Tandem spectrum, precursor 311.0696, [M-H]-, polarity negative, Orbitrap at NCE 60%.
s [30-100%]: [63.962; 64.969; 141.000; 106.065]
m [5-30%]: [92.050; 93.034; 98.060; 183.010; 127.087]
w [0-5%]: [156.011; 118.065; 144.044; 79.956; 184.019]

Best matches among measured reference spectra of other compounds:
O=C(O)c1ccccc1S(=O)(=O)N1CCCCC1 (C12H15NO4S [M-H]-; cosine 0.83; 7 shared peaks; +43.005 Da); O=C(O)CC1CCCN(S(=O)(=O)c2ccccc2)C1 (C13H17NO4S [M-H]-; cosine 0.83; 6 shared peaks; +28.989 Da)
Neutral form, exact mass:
312.0780
Formulas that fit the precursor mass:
C11H18F2N2O2S2 (-2.9 ppm), C9H9F5N6O (+3.4 ppm), C13H16N2O5S (-3.6 ppm); 36 CHNOPSFCl formulas within 5 ppm
Provide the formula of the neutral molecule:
C13H16N2O5S
Precursor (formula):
C13H15N2O5S-
What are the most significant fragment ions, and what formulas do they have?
141.000 C6H5O2S-; 64.969 HO2S-; 63.962 O2S-
Elucidated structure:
CNC(=O)C1CCCN1S(=O)(=O)c1ccccc1C(=O)O
